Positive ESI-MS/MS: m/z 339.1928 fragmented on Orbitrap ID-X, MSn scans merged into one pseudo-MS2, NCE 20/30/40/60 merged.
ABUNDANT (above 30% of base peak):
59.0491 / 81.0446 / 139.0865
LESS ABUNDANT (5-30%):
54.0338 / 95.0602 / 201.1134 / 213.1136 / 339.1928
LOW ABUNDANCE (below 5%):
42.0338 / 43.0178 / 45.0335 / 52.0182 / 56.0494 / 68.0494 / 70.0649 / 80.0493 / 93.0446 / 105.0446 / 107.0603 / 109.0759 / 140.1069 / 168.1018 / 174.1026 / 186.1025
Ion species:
[M+H]+
Elemental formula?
C18H22N6O
Best-matching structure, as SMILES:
COCCn1cc(CNc2nc(-c3cccnc3)nc(C)c2C)cn1
